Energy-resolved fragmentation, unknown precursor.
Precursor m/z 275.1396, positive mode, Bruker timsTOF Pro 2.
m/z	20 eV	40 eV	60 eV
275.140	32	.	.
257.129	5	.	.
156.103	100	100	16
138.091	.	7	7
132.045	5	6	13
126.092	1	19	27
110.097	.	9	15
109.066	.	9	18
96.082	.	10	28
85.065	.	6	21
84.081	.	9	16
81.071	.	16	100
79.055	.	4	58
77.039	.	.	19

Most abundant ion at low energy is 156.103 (C8H14NO2+); at high energy it is 81.071 (C6H9+).
- Which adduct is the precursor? [M+H]+
- Fragment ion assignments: 156.103 C8H14NO2+, 132.045 C8H6NO+, 126.092 C7H12NO+, 110.097 C7H12N+, 109.066 C7H9O+, 96.082 C6H10N+, 85.065 C5H9O+, 84.081 C5H10N+
- Identify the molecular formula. C15H18N2O3
- Which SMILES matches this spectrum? O=C(O)CCC1CCCN1Cc1nc2ccccc2o1
